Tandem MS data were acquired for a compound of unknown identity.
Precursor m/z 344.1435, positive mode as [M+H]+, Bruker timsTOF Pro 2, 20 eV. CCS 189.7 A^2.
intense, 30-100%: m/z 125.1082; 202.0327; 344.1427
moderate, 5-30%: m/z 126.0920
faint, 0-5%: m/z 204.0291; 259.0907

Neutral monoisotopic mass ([M+H]+): 344.1435 - 1.0073 = 343.1362 Da
60 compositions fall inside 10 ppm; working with C18H21N3O2S (+2.3 ppm; RDBE 10).
Proposed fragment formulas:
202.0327 C11H8NOS+, loss of C7H14N2O
126.0920 C7H12NO+, loss of C11H10N2OS
125.1082 C7H13N2+, loss of C11H9NO2S
Assign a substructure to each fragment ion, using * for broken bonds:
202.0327 *C(=O)c1ccc(-c2nc(C)cs2)cc1
126.0920 *C(C)CN1CCCC1=O
Structure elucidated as Cc1csc(-c2ccc(C(=O)NC(C)CN3CCCC3=O)cc2)n1; its formula is C18H21N3O2S.
